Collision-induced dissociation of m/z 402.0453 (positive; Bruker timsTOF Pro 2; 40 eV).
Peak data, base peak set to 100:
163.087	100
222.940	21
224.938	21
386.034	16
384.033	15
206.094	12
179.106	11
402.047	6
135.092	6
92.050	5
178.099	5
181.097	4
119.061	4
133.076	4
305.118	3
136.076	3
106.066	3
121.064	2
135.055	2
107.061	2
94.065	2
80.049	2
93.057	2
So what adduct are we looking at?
[M+H]+
Suggest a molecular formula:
C18H16BrN3O3
Compound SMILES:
O=C(Nc1ccc(N2CCOCC2)cn1)c1cc2cccc(Br)c2o1
